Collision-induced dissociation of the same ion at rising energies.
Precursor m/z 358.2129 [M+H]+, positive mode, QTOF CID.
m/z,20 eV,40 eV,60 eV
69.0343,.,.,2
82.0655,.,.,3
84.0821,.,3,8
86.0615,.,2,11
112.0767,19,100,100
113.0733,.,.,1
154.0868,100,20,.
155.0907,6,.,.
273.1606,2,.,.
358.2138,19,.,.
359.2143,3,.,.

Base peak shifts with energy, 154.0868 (C8H12NO2+) first, then 112.0767 (C6H10NO+) at the top of the ramp.
Fragment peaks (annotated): 154.0868 C8H12NO2+, 112.0767 C6H10NO+, 86.0615 C4H8NO+. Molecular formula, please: C20H27N3O3. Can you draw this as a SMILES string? CC(CC(=O)N1CCC(C(=O)Nc2ccccc2)CC1)N1CCCC1=O.
